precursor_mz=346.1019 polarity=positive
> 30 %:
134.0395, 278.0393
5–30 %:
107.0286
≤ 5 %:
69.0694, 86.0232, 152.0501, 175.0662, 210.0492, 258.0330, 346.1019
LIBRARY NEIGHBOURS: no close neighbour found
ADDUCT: [M+H]+
CANDIDATE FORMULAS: C17H16FN3O2S (-0.3 ppm), C11H24ClN3O3S2 (-0.4 ppm), C17H13F6N (-1.7 ppm), C11H19Cl2F2N5O (+3.3 ppm), C12H25ClNO4PS (+4.6 ppm); 42 CHNOPSFCl formulas within 5 ppm
FORMULA: C17H16FN3O2S
SMILES: c1cc(F)c(CSc2nc(O)cc(=O)n2C2CCCC2)cc1C#N
INSTRUMENT: Orbitrap ID-X
COLLISION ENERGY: merged NCE 15/20/60
